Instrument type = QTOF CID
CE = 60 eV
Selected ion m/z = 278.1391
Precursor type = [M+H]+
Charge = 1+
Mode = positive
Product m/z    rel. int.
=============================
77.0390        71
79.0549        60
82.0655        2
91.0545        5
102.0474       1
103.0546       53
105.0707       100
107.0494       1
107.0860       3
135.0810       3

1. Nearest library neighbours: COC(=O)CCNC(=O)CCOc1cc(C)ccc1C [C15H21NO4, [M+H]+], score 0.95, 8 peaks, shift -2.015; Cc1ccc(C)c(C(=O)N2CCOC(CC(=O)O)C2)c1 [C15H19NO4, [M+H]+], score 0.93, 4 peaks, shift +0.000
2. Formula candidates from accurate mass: C15H19NO4 (+1.5 ppm), C16H15N5 (-3.3 ppm), C6H18F3N7S (+7.8 ppm), C15H20ClN3 (-9.9 ppm); 15 CHNOPSFCl formulas within 10 ppm
3. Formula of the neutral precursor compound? C15H19NO4
4. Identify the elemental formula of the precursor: C15H20NO4+
5. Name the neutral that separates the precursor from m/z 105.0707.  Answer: C7H11NO4
6. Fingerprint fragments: 77.0390 = phenyl
7. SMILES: C1CCC1(NC(=O)COc1ccc(C)cc1C)C(=O)O
8. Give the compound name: 1-[2-(2,4-dimethylphenoxy)acetamido]cyclobutane-1-carboxylic acid
